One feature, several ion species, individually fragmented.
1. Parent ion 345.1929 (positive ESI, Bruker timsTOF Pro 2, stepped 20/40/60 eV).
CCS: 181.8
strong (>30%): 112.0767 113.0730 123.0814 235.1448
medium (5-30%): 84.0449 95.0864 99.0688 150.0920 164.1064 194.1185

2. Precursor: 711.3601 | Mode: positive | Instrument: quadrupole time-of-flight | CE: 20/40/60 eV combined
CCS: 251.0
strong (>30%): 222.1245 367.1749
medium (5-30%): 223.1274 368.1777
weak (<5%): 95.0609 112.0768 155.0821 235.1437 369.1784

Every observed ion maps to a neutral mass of 344.1856 from 345.1929 as [M+H]+, 344.1854 from 711.3601 as [2M+Na]+.
- What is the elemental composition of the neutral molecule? C18H24N4O3
- Write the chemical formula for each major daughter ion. from the [2M+Na]+ precursor, 367.1749 C18H24N4NaO3+, 222.1245 C11H16N3O2+, 112.0768 C6H10NO+, 95.0609 C5H7N2+
- Proposed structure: CC1OCCN(Cc2noc3c2CCCC3)C1c1nc(C2CC2)no1
